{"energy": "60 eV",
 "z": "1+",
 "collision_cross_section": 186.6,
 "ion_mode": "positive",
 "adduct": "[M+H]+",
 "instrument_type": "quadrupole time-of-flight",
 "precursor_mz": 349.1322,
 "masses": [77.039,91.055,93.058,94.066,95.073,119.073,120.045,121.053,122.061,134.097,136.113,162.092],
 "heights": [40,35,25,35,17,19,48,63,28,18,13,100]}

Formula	C18H21ClN2O3
Smiles	COc1cc(NC(=O)c2cc(C)n(C3CC3)c2C)c(OC)cc1Cl
